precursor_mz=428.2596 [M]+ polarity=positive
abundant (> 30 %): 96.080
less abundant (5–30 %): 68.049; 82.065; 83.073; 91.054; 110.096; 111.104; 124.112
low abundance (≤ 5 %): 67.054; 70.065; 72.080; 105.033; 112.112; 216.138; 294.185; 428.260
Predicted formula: C29H34NO2+
Which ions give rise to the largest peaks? 124.112 C8H14N+, 110.096 C7H12N+, 91.054 C7H7+
SMILES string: OC(c1ccccc1)(c1ccccc1)C12CC[N+](CCOCc3ccccc3)(CC1)CC2
Any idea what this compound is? Umeclidinium
Which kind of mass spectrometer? Orbitrap ID-X
Collision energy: 60% (normalized)
